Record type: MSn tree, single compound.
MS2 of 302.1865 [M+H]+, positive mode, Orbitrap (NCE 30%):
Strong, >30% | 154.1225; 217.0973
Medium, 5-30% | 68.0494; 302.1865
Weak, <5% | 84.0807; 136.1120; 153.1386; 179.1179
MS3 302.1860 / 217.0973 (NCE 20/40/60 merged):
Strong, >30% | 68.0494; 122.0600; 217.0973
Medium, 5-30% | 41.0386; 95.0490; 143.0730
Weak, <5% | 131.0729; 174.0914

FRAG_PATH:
C17H24N3O2+, minus C5H11N gives C12H13N2O2+
FORMULA: C17H23N3O2
SMILES: COc1ccc(NC(=O)NCC#CCN2CCCCC2)cc1
